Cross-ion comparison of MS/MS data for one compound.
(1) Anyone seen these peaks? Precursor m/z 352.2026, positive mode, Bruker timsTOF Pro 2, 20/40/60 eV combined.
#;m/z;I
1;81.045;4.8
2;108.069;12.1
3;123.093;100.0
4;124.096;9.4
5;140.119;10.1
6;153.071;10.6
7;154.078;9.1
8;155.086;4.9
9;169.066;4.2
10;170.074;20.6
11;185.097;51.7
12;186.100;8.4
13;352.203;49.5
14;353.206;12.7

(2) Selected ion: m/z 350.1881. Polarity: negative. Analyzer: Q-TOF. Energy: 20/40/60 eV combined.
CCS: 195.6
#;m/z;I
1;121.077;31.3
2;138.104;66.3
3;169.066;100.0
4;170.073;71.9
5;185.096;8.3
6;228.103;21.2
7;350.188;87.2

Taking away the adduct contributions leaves 351.1953 from 352.2026 as [M+H]+, 351.1954 from 350.1881 as [M-H]-.
What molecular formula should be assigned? C21H25N3O2. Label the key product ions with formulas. from the [M-H]- precursor, 228.103 C14H14NO2-, 185.096 C13H13O-, 169.066 C12H9O-, 138.104 C7H12N3-, 121.077 C7H9N2-. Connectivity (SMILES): COc1ccc2cc(C(C)C(=O)NC(c3ncc[nH]3)C(C)C)ccc2c1. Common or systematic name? (2S)-N-[1-(1H-imidazol-2-yl)-2-methylpropyl]-2-(6-methoxynaphthalen-2-yl)propanamide.
